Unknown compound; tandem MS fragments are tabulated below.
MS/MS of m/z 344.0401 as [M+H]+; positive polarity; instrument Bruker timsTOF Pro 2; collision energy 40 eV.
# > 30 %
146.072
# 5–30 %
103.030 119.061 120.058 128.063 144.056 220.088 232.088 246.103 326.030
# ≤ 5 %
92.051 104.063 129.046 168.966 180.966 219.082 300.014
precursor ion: C16H15BrN3O+
fragments: 146.072 C8H8N3+, 144.056 C8H6N3+, 119.061 C7H7N2+
formula: C16H14BrN3O
groups: aniline nitrogen, nitrile, benzene ring, pyridine, morpholine, aryl bromide
smiles: N#Cc1ccc(N2CCOC(c3ccccc3Br)C2)nc1
name: 6-[2-(2-bromophenyl)morpholin-4-yl]pyridine-3-carbonitrile
